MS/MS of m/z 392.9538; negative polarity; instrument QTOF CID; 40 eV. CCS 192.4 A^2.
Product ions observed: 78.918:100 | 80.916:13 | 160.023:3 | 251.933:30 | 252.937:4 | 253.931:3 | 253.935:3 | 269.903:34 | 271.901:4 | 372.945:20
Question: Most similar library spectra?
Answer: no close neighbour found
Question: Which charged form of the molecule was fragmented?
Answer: [M-H]-
Question: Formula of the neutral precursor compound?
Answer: C16H9BrF2N2OS
Question: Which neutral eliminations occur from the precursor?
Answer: FH (hydrogen fluoride) to 372.945
Question: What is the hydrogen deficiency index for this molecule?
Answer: 12
Question: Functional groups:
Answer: amide, benzene ring, thiazole, aryl fluoride, aryl bromide
Question: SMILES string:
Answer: O=C(Nc1c(F)cc(Br)cc1F)c1cnc(-c2ccccc2)s1
